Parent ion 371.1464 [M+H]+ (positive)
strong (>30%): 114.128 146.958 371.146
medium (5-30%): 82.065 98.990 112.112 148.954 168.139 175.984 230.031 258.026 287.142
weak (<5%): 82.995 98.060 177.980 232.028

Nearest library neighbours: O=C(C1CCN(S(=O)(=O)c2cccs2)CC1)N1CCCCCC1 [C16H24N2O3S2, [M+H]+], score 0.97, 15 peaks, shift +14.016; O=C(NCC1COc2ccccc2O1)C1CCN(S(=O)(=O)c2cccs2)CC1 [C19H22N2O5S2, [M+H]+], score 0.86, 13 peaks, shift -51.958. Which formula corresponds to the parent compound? C17H26N2O3S2. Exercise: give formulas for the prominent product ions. 287.142 C13H23N2O3S+; 258.026 C10H12NO3S2+; 230.031 C9H12NO2S2+; 175.984 C5H6NO2S2+; 168.139 C10H18NO+; 146.958 C4H3O2S2+; 114.128 C7H16N+; 82.065 C5H8N+. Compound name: 3,5-dimethyl-1-[1-(thiophene-2-sulfonyl)piperidine-4-carbonyl]piperidine. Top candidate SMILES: CC1CC(C)CN(C(=O)C2CCN(S(=O)(=O)c3cccs3)CC2)C1. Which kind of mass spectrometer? Bruker timsTOF Pro 2. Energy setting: 20/40/60 eV combined. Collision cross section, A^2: 185.3.
